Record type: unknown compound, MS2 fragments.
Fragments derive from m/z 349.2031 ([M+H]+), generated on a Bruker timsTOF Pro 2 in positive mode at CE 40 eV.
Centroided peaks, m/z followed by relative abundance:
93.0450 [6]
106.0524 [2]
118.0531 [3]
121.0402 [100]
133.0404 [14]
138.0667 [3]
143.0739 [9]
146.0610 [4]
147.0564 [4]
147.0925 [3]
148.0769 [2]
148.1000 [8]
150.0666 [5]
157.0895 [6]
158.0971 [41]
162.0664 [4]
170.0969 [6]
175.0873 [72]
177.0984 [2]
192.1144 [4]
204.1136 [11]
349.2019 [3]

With [M+H]+ as the ion type, we get M = 349.2031 - 1.0073 = 348.1958.
Formula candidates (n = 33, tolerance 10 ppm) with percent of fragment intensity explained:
C18H25FN4O2 -0.9 ppm, 99%
C21H24N4O +2.3 ppm, 99%
C19H29N2O2P -2.4 ppm, 92%
C18H28N4OS -7.3 ppm, 99%
Coverage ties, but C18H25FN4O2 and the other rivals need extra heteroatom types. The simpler C21H24N4O is right (+2.3 ppm; RDBE 12).
Fragment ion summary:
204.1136 C11H14N3O+, loss of C10H11N
175.0873 C10H11N2O+, loss of C11H14N2
158.0971 C11H12N+, loss of C10H13N3O
157.0895 C11H11N+, loss of C10H14N3O
148.1000 C9H12N2+, loss of C12H13N2O
143.0739 C10H9N+, loss of C11H16N3O
133.0404 C7H5N2O+, loss of C14H20N2
121.0402 C6H5N2O+, loss of C15H20N2
93.0450 C5H5N2+, loss of C16H20N2O
Structural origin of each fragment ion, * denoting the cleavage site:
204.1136 *CNC(=O)c1ccc(NCC2CC2)nc1
175.0873 *C(=O)c1ccc(NCC2CC2)nc1
158.0971 *CCc1c[nH]c2c(C)cccc12
157.0895 *CCc1c[nH]c2c(C)cccc12
Spectrum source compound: C1CC1CNc1ccc(C(=O)NCCc2c[nH]c3c(C)cccc23)cn1, C21H24N4O.
